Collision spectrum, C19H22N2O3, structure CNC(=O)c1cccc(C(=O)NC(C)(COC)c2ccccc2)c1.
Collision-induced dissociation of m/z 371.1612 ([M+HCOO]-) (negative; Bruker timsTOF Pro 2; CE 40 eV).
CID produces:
| m/z | rel. int. | ion |
|---|---|---|
| 120.045 | 8 | C7H6NO- |
| 133.064 | 5 |  |
| 133.068 | 21 |  |
| 134.061 | 24 | C8H8NO- |
| 236.108 | 100 | C16H14NO- |
| 279.113 | 8 | C17H15N2O2- |
| 293.129 | 61 | C18H17N2O2- |
| 325.155 | 48 | C19H21N2O3- |
CCS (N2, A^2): 191.2
